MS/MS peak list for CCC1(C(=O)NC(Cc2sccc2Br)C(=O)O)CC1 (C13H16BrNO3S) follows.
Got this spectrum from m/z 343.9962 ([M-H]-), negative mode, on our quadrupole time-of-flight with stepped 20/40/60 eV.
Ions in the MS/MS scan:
(230.913,100)
(343.996,97)
(160.907,84)
(78.919,76)
(186.923,25)
(138.093,4)
(220.080,3)
CCS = 168.6
